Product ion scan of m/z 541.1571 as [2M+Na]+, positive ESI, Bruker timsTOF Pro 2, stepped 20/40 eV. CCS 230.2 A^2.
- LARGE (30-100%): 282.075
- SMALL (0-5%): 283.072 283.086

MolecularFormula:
C14H13NO4
Q: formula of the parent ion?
C28H26N2NaO8+
Annotate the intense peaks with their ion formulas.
282.075 C14H13NNaO4+
